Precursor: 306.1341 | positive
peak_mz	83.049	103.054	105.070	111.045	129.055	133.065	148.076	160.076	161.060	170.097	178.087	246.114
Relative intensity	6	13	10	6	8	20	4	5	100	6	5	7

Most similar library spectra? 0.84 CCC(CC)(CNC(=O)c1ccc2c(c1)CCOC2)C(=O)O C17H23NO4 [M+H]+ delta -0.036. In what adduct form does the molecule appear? [M+H]+. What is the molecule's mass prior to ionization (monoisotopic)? 305.1263. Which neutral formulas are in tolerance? C12H15F4N5 (+1.5 ppm), C16H19NO5 (+1.6 ppm), C9H17ClFN9 (-3.7 ppm); 30 CHNOPSFCl formulas within 10 ppm. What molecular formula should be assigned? C16H19NO5. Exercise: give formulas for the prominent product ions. 161.060 C10H9O2+; 133.065 C9H9O+; 129.055 C6H9O3+; 105.070 C8H9+; 103.054 C8H7+. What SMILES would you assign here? O=C(O)CC1(NC(=O)c2ccc3c(c2)CCOC3)CCOC1. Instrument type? Bruker timsTOF Pro 2. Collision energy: 40 eV. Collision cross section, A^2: 171.0.
